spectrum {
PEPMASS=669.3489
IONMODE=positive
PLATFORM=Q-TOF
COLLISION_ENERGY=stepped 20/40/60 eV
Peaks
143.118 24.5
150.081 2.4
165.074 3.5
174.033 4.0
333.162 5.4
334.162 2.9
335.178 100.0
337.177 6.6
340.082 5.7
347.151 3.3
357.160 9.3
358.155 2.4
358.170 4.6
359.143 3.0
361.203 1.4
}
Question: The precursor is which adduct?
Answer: [2M+H]+
Question: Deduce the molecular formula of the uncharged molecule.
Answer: C18H26N2O2S
Question: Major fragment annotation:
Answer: 335.178 C18H27N2O2S+; 165.074 C10H13S+; 143.118 C7H15N2O+
Question: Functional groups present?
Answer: amide, thioether, benzene ring
Question: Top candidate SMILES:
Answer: CC(=O)N1CCCN(C(=O)C(Sc2ccccc2)C(C)C)CC1
